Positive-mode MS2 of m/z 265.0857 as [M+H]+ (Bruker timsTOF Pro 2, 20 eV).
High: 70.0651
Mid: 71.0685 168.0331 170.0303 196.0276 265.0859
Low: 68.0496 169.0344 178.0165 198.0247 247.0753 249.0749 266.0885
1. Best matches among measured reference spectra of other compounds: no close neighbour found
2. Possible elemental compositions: C12H13ClN4O (+2.4 ppm), C11H13N4O2P (+3.1 ppm), C7H13FN6O2S (-7.8 ppm); 30 CHNOPSFCl formulas within 10 ppm
3. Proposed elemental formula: C12H13ClN4O
4. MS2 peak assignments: 196.0276 C8H7ClN3O+; 168.0331 C7H7ClN3+; 70.0651 C4H8N+
5. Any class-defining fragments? 70.0651 = pyrrolinium (proline/pyrrolidine immonium)
6. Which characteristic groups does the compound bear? amide, secondary amine, benzene ring, pyrrolidine, pyrazole, aryl chloride
7. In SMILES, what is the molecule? O=C(Nc1n[nH]c2c(Cl)cccc12)C1CCCN1
8. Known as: N-(7-chloro-1H-indazol-3-yl)pyrrolidine-2-carboxamide
